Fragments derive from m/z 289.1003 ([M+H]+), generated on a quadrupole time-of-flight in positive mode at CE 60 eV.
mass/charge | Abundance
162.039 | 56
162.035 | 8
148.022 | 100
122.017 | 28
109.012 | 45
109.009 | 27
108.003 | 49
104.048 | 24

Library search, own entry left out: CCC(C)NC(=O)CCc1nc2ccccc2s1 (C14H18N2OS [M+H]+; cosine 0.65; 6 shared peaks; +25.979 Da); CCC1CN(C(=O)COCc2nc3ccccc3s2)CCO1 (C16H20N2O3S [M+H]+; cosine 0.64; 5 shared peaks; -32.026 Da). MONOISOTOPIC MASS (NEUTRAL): 288.0932. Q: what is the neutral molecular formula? C15H16N2O2S. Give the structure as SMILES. CN(C(=O)C12CCC(=O)N1c1ccccc1S2)C1CC1.
